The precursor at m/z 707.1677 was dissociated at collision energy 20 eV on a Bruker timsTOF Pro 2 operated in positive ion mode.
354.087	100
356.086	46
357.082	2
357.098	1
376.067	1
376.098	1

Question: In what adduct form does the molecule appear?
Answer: [2M+H]+
Question: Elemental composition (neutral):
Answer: C15H16ClF4NO2
